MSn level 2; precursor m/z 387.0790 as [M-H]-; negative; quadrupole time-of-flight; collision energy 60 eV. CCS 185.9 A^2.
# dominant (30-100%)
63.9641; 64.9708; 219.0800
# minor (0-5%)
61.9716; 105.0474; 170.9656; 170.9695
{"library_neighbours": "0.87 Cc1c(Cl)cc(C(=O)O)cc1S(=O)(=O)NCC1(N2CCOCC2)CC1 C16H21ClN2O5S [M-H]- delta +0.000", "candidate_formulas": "C16H21ClN2O5S (+0.8 ppm), C13H20Cl2F2N4O3 (-4.6 ppm), C18H15F2N4O2P (-9.8 ppm); 190 CHNOPSFCl formulas within 10 ppm", "formula": "C16H21ClN2O5S", "smiles": "Cc1c(C(=O)O)cc(Cl)cc1S(=O)(=O)N1CCC2OCCN(C)C2C1"}
